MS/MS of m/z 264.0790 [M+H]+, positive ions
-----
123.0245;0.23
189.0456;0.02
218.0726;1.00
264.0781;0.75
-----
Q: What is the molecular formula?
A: C12H10FN3O3
Q: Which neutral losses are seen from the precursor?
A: CH2O2 (formic acid (or H2O + CO)) to 218.0726
Q: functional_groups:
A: carboxylic acid, amide, benzene ring, pyrazole, aryl fluoride
Q: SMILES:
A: O=C(O)Cn1cc(NC(=O)c2ccccc2F)cn1
Q: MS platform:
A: Bruker timsTOF Pro 2
Q: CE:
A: 20 eV
Q: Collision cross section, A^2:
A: 159.6
